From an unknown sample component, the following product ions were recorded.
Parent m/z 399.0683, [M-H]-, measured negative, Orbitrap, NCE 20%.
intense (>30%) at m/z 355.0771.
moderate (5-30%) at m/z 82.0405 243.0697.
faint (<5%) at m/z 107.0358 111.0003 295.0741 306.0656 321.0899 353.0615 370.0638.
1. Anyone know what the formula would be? C19H17ClN4O2S
2. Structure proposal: c1cc(Cl)ccc1C1=NC(CC(=O)O)c2nnc(C)n2-c2sc(C)c(C)c21
